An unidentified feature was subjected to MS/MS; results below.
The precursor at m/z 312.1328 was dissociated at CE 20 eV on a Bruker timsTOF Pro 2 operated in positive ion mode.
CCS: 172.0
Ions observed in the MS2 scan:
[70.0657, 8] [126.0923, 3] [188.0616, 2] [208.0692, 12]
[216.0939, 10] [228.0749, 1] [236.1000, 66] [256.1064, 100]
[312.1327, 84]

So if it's [M+H]+, the molecule itself is 312.1328 - 1.0073 = 311.1255 Da.
formula_candidates=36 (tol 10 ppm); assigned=C15H16F3N3O; error=+3.1 ppm; rdbe=8
Product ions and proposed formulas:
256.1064 C12H13F3N3+, loss of C3H4O
70.0657 C4H8N+, loss of C11H9F3N2O; pyrrolinium (proline/pyrrolidine immonium)
Fragment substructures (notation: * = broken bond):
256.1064 *N1CCC(Nc2cc(C#N)ccc2C(F)(F)F)C1
70.0657 *C1CCN(*)C1
Structure: CCC(=O)N1CCC(Nc2cc(C#N)ccc2C(F)(F)F)C1 (C15H16F3N3O).
